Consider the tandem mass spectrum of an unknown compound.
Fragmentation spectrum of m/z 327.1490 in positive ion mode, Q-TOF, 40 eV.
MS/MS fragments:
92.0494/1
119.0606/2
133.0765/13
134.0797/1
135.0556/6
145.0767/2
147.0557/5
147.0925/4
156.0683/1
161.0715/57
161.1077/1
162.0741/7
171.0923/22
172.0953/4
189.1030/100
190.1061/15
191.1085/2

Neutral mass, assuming [M+H]+: 327.1490 - 1.0073 = 326.1417 Da.
44 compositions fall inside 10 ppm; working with C14H22N4O3S (+1.4 ppm; RDBE 6).
Main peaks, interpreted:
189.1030 C11H13N2O+, loss of C3H10N2O2S
171.0923 C11H11N2+, loss of C3H12N2O3S
161.0715 C9H9N2O+, loss of C5H14N2O2S
135.0556 C7H7N2O+, loss of C7H16N2O2S
133.0765 C8H9N2+, loss of C6H14N2O3S
Explained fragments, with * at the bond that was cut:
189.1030 *C(=O)c1cccnc1N1CCCCC1
161.0715 *c1ncccc1C(=O)NCC(*)C
135.0556 *CNC(=O)c1cccnc1*
Answer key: 2-(piperidin-1-yl)-N-(2-sulfamoylpropyl)pyridine-3-carboxamide (C14H22N4O3S); SMILES CC(CNC(=O)c1cccnc1N1CCCCC1)S(N)(=O)=O
This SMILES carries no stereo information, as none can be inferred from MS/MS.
